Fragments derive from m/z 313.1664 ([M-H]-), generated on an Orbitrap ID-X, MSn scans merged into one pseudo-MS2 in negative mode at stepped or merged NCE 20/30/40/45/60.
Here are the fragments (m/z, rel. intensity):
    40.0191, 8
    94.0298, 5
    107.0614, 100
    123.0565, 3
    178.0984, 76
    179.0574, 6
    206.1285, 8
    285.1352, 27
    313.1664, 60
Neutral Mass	314.1743
Precursor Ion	C17H21N4O2-
Fragments	285.1352 C15H17N4O2-, 178.0984 C9H12N3O-, 123.0565 C6H7N2O-, 107.0614 C6H7N2-, 94.0298 C5H4NO-, 40.0191 C2H2N-
Neutral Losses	C2H4 (ethylene) to 285.1352
Formula	C17H22N4O2
Rdbe	9
Groups	amide; pyridine; imidazole
Smiles	N(Cc1cccnc1OCC)C(=O)C1CCc2nc(C)[nH]c2C1
